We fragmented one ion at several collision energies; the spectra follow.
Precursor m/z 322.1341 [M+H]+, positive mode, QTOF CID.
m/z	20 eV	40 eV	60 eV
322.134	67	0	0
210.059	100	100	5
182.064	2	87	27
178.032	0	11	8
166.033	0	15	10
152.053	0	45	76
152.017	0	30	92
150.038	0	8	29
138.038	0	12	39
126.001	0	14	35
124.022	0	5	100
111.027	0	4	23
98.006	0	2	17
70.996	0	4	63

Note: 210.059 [C10H12NO2S+] is the top peak at low CE, replaced by 124.022 [C6H6NS+] once the energy is high.
- Formula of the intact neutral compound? C14H19N5O2S
- Compound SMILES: Cc1nc(C2CCCOC2)sc1C(=O)NCc1nncn1C
